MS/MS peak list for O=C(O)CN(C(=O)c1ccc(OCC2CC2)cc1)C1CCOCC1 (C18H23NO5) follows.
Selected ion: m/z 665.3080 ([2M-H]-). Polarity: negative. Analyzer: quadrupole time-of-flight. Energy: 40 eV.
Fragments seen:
[148.0403,2]
[204.0998,4]
[204.1056,7]
[240.1402,10]
[286.1462,3]
[288.1609,13]
[332.1505,100]
CCS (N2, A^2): 259.4
